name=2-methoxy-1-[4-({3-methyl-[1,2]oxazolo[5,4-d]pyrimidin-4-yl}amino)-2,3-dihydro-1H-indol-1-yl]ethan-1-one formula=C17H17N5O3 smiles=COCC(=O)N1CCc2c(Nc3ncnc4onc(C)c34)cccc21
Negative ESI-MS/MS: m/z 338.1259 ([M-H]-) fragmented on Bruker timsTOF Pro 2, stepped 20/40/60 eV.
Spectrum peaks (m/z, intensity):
mz = np.array([175.0623,196.0515,250.0735,264.0888,266.1037,278.0685,311.1147,338.1271])
h = np.array([4,6,3,24,12,4,4,100])
ion = ["","","C13H8N5O-","C14H10N5O-","C14H12N5O-","C14H8N5O2-","C16H15N4O3-","C17H16N5O3-"]
CCS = 182.8
